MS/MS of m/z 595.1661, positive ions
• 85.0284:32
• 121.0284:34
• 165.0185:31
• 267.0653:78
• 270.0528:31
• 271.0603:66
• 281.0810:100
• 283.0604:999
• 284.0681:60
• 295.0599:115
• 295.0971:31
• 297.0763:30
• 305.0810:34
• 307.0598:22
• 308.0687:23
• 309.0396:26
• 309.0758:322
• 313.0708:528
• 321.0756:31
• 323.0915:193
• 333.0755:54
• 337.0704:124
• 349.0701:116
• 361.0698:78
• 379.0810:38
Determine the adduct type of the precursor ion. [M+H]+
Calc. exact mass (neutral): 594.1585
Anyone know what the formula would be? C27H30O15
Formula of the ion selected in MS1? C27H31O15+
Class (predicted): Phenylpropanoids and polyketides / Flavonoids
NPClassifier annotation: Shikimates and Phenylpropanoids > Flavonoids
Substance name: Saponarin
Give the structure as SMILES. O=c1cc(-c2ccc(O)cc2)oc2cc(OC3OC(CO)C(O)C(O)C3O)c(C3OC(CO)C(O)C(O)C3O)c(O)c12
Organisms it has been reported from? Plagiomnium cuspidatum, Hordeum vulgare, Bryonia dioica, among others
MS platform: Orbitrap ID-X
CE: 60% (normalized)
